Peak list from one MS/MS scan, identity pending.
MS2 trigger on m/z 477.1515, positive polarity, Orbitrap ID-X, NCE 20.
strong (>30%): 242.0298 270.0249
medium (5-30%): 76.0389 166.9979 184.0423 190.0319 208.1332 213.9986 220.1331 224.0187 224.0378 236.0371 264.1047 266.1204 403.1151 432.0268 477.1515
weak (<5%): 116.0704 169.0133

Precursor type [M+H]+; M(neutral) = 477.1515 - 1.0073 = 476.1442 Da.
Accurate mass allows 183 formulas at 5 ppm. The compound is C23H28N2O5S2 (+0.5 ppm, 11 rings plus double bonds).
Proposed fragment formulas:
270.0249 C11H12NO3S2+, loss of C12H17NO2
264.1047 C14H18NO2S+, loss of C9H11NO3S
242.0298 C10H12NO2S2+, loss of C13H17NO3
236.0371 C11H10NO3S+, loss of C12H19NO2S
224.0378 C10H10NO3S+, loss of C13H19NO2S
224.0187 C10H10NOS2+, loss of C13H19NO4
213.9986 C8H8NO2S2+, loss of C15H21NO3
208.1332 C12H18NO2+, loss of C11H11NO3S2
184.0423 C8H10NO2S+, loss of C15H19NO3S
Predicted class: Carboxylic acids and derivatives / Amino acids, peptides, and analogues
Compound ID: Temocapril; molecular formula C23H28N2O5S2; SMILES CCOC(=O)C(CCc1ccccc1)NC1CSC(c2cccs2)CN(CC(=O)O)C1=O
